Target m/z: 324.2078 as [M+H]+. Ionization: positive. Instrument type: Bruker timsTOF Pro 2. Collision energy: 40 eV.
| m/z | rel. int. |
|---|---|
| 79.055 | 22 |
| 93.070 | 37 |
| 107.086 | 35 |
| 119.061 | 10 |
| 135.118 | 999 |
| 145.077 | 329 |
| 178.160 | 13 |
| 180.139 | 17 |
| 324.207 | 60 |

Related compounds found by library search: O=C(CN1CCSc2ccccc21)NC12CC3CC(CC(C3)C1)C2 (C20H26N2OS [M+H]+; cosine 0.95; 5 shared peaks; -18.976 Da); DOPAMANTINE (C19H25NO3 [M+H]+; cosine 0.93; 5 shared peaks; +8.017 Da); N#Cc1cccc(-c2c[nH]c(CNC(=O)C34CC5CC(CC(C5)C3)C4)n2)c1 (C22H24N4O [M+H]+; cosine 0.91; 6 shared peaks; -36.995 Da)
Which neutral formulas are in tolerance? C20H25N3O (+2.4 ppm), C16H31ClFNO2 (-6.8 ppm), C13H22FN9 (+7.1 ppm), C14H30ClN3O3 (+9.1 ppm), C13H30N3O4P (+9.7 ppm); 16 CHNOPSFCl formulas within 10 ppm
Predicted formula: C20H25N3O
What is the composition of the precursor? C20H26N3O+
Structure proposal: CC(NC(=O)C12CC3CC(CC(C3)C1)C2)c1nc2ccccc2[nH]1
